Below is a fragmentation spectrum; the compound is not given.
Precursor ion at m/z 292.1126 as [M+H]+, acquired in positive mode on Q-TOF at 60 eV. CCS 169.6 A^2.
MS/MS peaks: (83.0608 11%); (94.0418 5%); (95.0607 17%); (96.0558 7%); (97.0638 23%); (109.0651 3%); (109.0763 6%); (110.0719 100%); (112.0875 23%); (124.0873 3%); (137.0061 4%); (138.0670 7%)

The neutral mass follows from [M+H]+ as 292.1126 - 1.0073 = 291.1053 Da.
39 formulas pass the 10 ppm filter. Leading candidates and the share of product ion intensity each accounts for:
C9H12F3N7O -0.8 ppm, 100%
C14H17N3O2S +4.0 ppm, 100%
C10H17N3O7 -4.6 ppm, 100%
C9H18ClN7S +7.0 ppm, 100%
C11H15F2N3O4 +7.8 ppm, 100%
C14H17N3O2S and C10H17N3O7 tie on the fragments. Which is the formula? C14H17N3O2S (+4.0 ppm, RDBE 8).
Fragment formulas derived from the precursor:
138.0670 C6H8N3O+, loss of C8H10OS
137.0061 C7H5OS+, loss of C7H13N3O
112.0875 C5H10N3+, loss of C9H8O2S
110.0719 C5H8N3+, loss of C9H10O2S
96.0558 C4H6N3+, loss of C10H12O2S
95.0607 C5H7N2+, loss of C9H11NO2S
83.0608 C4H7N2+, loss of C10H11NO2S
Portions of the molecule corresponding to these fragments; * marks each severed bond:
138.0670 *C(=O)Nc1cc(C)nn1C
137.0061 *Sc1ccc(OC)cc1
112.0875 *Nc1cc(C)nn1C
110.0719 *Nc1cc(C)nn1C
The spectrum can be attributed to N-(1,3-dimethyl-1H-pyrazol-5-yl)-2-[(4-methoxyphenyl)sulfanyl]acetamide, C14H17N3O2S, COc1ccc(SCC(=O)Nc2cc(C)nn2C)cc1.
